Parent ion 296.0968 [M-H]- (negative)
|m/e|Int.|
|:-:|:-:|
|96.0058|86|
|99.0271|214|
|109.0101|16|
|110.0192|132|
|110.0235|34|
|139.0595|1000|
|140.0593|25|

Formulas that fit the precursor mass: C14H19NO4S (+2.0 ppm), C15H12FN5O (+5.0 ppm), C10H12F5N5 (+9.4 ppm); 30 CHNOPSFCl formulas within 10 ppm. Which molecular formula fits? C14H19NO4S. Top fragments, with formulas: 139.0595 C8H11S-, 110.0192 C6H6S-, 99.0271 C5H7S-. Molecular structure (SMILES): CCCc1cc(C(=O)N2CCOCC2C(=O)O)sc1C. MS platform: Bruker timsTOF Pro 2. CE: 60 eV. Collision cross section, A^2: 173.3.
